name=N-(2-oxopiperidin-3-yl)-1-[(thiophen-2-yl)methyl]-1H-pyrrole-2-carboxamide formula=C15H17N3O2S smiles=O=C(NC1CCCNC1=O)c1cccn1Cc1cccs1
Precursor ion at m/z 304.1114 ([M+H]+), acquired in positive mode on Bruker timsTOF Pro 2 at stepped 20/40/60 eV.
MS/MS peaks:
Low (<5%): 304.1117 [C15H18N3O2S+]
Mid (5-30%): 141.0667 [C6H9N2O2+] / 164.0532 [C9H10NS+]
High (>30%): 97.0112 [C5H5S+] / 190.0332 [C10H8NOS+]
